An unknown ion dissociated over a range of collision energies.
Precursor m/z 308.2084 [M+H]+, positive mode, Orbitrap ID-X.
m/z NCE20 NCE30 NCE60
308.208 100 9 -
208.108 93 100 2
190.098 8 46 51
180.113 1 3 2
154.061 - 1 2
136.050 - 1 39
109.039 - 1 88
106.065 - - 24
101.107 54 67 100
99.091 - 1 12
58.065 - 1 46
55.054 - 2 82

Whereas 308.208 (C15H26N5O2+) is the most intense fragment under gentle conditions, 101.107 (C5H13N2+) prevails under harsh ones.
Q: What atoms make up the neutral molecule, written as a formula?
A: C15H25N5O2
Q: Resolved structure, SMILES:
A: COc1nccc(C(=O)NCC(C)(C)N2CCN(C)CC2)n1
